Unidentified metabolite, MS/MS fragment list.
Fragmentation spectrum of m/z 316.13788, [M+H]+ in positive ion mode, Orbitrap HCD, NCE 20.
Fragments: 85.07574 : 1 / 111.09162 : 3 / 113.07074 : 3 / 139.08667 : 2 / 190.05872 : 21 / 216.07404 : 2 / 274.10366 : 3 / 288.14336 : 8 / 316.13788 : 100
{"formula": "C13H16F3N5O", "smiles": "Cc1nc(N2CC(N3CCNC(=O)C3)C2)cc(C(F)(F)F)n1"}
